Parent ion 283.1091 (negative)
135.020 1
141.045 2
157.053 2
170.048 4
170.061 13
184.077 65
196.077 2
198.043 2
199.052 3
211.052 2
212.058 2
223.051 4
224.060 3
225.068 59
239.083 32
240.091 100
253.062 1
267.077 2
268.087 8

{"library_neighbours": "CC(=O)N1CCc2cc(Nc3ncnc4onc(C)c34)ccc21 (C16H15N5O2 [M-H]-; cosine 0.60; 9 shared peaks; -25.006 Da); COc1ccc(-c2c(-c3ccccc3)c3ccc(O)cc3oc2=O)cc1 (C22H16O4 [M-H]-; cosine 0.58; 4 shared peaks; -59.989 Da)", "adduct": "[M-H]-", "neutral_mass": "284.1161", "candidate_formulas": "C16H16N2O3 (+1.0 ppm), C14H21O4P (-4.8 ppm), C12H22ClFO4 (-9.5 ppm), C14H15F3N2O (+9.6 ppm); 32 CHNOPSFCl formulas within 10 ppm", "formula": "C16H16N2O3", "precursor_ion": "C16H15N2O3-", "fragments": "268.087 C15H12N2O3-; 240.091 C14H12N2O2-; 239.083 C14H11N2O2-; 225.068 C13H9N2O2-; 223.051 C13H7N2O2-; 199.052 C11H7N2O2-", "groups": "methoxy, benzene ring, pyrimidine", "smiles": "COc1c[nH]c(C=Cc2ccc3c(c2)CC(C)O3)nc1=O", "instrument": "Bruker timsTOF Pro 2", "collision_energy": "40 eV", "ccs": "178.4"}
